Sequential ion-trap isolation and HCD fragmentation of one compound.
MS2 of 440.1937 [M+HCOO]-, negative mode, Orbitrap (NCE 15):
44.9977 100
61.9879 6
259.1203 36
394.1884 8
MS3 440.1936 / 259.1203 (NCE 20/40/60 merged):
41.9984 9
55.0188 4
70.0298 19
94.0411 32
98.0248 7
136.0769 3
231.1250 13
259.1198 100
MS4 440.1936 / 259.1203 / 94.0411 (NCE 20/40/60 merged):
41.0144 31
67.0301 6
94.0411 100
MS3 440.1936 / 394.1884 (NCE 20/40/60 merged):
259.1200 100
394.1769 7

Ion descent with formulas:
C22H26N5O5-, minus C9H11NO3 gives C13H15N4O2-, minus C9H11NO2 gives C4H4N3-
C22H26N5O5-, minus CH2O2 gives C21H24N5O3-
Question: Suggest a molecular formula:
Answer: C21H25N5O3
Question: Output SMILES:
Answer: C1CCN(c2ncccn2)CC1NC(=O)C1CC(=O)N(c2ccccc2OC)C1
